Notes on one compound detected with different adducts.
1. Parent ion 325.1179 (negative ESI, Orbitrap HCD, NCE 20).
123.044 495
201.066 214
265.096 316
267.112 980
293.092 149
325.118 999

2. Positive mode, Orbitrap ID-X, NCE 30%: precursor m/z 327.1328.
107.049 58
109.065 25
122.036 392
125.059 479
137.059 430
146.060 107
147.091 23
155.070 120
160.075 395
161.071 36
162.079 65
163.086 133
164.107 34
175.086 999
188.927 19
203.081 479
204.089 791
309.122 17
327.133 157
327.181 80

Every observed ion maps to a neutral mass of 326.1252 from 325.1179 as [M-H]-; 326.1255 from 327.1328 as [M+H]+.
FORMULA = C18H18N2O4
FRAGMENTS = from the [M-H]- precursor, 293.092 C17H13N2O3-; 267.112 C16H15N2O2-; 265.096 C16H13N2O2-; 201.066 C11H9N2O2-; 123.044 C7H7O2-
SMILES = COc1ccccc1OCC(=O)Nc1ccc2c(c1)CC(=O)N2C
